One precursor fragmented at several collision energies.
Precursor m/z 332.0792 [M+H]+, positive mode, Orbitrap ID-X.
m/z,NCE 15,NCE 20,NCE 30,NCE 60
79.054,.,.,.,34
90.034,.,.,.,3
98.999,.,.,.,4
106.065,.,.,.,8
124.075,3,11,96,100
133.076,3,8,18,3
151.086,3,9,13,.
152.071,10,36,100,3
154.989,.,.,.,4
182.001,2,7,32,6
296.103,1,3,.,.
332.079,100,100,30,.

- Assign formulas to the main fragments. 182.001 C8H5ClNO2+, 151.086 C8H11N2O+, 133.076 C8H9N2+, 79.054 C6H7+
- Proposed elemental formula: C16H14ClN3O3
- Suggested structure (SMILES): CCc1ccc(C(=O)NN=Cc2cc3c(cc2Cl)OCO3)nc1
